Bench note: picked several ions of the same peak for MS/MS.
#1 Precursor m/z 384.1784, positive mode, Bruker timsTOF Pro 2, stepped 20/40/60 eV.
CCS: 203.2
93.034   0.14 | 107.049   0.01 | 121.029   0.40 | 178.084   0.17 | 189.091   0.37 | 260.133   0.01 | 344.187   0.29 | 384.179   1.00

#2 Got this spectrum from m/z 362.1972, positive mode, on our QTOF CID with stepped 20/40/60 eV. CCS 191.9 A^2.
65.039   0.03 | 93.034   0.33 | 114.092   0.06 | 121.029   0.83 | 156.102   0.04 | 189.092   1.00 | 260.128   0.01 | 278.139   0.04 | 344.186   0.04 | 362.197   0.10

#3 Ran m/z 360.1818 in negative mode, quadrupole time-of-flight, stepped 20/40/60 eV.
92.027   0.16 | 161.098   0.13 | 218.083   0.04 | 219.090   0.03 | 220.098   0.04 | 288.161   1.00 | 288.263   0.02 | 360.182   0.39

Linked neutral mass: 361.1892 from 384.1784 as [M+Na]+, 361.1899 from 362.1972 as [M+H]+, 361.1891 from 360.1818 as [M-H]-
formula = C20H27NO5
fragments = from the [M+Na]+ precursor, 344.187 C20H26NO4+; 189.091 C12H13O2+; 178.084 C8H13NNaO2+; 121.029 C7H5O2+; 93.034 C6H5O+
smiles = O=C(O)CCN(C(=O)c1cccc(OC2CCCC2)c1)C1CCOCC1
